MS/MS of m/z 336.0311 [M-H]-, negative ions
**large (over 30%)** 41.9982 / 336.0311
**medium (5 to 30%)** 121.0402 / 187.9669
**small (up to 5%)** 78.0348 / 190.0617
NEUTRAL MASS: 337.0385
CANDIDATE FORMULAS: C9H18F2NO4PS2 (+0.2 ppm), C15H13Cl2N3O2 (-0.3 ppm), C10H16Cl2F3N3S (-3.1 ppm); 49 CHNOPSFCl formulas within 5 ppm
FORMULA: C15H13Cl2N3O2
DIAGNOSTIC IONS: 41.9982 = cyanate
SMILES: c1c(C(=O)NCCNC(=O)c2ccncc2)ccc(Cl)c1Cl
NAME: N-{2-[(3,4-dichlorobenzoyl)amino]ethyl}isonicotinamide
INSTRUMENT: Orbitrap ID-X, MSn scans merged into one pseudo-MS2
COLLISION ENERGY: NCE 20/40/45/60 merged
